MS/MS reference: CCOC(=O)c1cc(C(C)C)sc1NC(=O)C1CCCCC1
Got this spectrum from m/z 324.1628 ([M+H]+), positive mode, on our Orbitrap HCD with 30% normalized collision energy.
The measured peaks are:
# >30%
83.085 [C6H11+]; 168.047 [C8H10NOS+]; 278.121 [C15H20NO2S+]
# 5-30%
55.054 [C4H7+]; 98.096 [C6H12N+]; 181.065
# <5%
111.080 [C7H11O+]
